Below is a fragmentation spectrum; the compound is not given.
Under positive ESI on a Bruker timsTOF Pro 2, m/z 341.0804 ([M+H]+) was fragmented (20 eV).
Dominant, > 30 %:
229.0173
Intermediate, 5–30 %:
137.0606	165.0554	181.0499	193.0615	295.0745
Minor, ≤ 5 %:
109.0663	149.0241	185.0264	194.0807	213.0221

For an [M+H]+ ion, the uncharged species has mass 341.0804 - 1.0073 = 340.0731 Da.
10 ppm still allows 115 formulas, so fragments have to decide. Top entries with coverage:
C12H10F2N6O4 -0.1 ppm, 100%
C14H16N2O6S +0.6 ppm, 100%
C17H13ClN4O2 +1.2 ppm, 100%
C16H13N4O3P +1.8 ppm, 100%
C15H9FN6O3 +3.3 ppm, 100%
Coverage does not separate C14H16N2O6S from C12H10F2N6O4; the formula is C14H16N2O6S (+0.6 ppm, RDBE 8).
How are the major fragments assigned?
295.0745 C13H15N2O4S+, loss of formic acid (or H2O + CO) (CH2O2)
229.0173 C9H9O5S+, loss of C5H8N2O
213.0221 C9H9O4S+, loss of C5H8N2O2
165.0554 C9H9O3+, loss of C5H8N2O3S
149.0241 C8H5O3+, loss of C6H12N2O3S
137.0606 C8H9O2+, loss of C6H8N2O4S
What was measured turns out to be c1cc(S(=O)(=O)Nc2cnoc2CC)cc(CC(=O)O)c1OC, i.e. C14H16N2O6S.
